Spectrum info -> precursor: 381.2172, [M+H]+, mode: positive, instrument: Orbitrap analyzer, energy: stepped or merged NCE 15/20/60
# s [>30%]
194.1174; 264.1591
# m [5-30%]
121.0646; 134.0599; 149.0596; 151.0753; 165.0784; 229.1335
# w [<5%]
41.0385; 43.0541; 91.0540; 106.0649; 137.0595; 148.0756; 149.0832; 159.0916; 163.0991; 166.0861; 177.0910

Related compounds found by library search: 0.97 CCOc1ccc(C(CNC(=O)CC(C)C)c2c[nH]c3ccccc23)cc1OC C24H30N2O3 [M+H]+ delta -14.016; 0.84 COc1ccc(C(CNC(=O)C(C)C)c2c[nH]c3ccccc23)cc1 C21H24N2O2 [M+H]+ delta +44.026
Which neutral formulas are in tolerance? C23H28N2O3 (-0.2 ppm), C16H28N8OS (-2.0 ppm), C13H29FN8O2S (-5.0 ppm), C22H33ClO3 (-5.0 ppm); 26 CHNOPSFCl formulas within 5 ppm
Formula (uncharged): C23H28N2O3
Peak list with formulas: 264.1591 C15H22NO3+, 229.1335 C14H17N2O+, 194.1174 C11H16NO2+, 163.0991 C10H13NO+, 159.0916 C10H11N2+, 151.0753 C9H11O2+, 149.0596 C9H9O2+, 121.0646 C8H9O+
Rings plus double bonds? 11
Report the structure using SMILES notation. CCOc1ccc(C(CNC(=O)C(C)C)c2c[nH]c3ccccc23)cc1OC
